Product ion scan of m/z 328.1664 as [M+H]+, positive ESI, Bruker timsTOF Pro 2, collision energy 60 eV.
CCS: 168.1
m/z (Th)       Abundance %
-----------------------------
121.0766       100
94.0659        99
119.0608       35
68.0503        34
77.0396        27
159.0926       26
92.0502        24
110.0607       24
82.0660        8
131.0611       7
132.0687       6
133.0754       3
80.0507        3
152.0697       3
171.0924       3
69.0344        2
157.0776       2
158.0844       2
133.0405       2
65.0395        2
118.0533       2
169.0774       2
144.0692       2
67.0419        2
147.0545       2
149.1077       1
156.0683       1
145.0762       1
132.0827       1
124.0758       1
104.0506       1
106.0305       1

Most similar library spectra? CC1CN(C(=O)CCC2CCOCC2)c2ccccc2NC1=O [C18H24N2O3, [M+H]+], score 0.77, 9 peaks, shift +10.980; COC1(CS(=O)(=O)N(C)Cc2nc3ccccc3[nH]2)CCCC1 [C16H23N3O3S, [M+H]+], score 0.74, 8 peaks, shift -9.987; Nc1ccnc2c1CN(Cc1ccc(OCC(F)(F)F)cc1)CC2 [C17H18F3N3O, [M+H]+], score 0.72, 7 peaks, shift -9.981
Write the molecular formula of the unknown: C18H21N3O3
Anything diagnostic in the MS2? 77.0396 = phenyl
functional_groups: amide, lactam, benzene ring
What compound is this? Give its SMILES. Cc1noc(C)c1CCC(=O)N1CC(C)C(=O)Nc2ccccc21
